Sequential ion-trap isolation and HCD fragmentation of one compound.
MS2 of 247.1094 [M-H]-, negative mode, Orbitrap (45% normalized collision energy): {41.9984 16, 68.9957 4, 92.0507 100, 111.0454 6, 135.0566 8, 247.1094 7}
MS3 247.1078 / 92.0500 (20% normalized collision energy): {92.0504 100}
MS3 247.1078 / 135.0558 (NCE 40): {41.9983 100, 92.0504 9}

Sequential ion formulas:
C13H15N2O3-, minus C7H9NO3 gives C6H6N-
C13H15N2O3-, minus C6H8O2 gives C7H7N2O-
Elemental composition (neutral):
C13H16N2O3
What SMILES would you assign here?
C1(NC(=O)c2ccc(C)nc2)CCC(C(=O)O)C1
